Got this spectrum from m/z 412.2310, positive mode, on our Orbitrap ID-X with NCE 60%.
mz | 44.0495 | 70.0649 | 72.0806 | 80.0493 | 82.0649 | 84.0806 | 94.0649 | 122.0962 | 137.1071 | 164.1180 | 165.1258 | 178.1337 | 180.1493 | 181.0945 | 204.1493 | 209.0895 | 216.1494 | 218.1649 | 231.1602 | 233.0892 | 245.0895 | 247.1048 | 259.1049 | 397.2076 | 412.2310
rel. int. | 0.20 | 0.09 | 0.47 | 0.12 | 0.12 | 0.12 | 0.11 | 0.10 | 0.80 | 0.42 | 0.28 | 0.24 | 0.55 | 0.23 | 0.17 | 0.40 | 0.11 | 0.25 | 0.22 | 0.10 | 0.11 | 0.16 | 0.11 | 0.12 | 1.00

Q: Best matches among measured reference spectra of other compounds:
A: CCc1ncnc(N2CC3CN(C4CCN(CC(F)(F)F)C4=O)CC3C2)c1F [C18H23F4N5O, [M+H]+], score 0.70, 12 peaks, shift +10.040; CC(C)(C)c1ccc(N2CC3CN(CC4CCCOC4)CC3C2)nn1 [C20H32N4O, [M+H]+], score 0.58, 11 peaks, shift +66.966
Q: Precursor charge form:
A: [M+H]+
Q: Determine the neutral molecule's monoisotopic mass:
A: 411.2246
Q: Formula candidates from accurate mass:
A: C20H36F3NS2 (-1.0 ppm), C20H28F3N5O (-2.1 ppm), C15H34N5O6P (-2.3 ppm), C18H36ClFN3O2P (+4.8 ppm); 30 CHNOPSFCl formulas within 5 ppm
Q: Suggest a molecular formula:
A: C20H28F3N5O
Q: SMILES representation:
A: CC(C)(C)c1ccc(N2CC3CN(C4CCN(CC(F)(F)F)C4=O)CC3C2)nn1
